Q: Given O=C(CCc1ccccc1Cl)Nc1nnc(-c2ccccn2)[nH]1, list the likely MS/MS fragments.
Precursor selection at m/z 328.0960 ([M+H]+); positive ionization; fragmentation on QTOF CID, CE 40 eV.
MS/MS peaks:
(103.0542, 53)
(105.0447, 38)
(107.0603, 131)
(139.0315, 96)
(162.0781, 1000)
CCS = 166.7
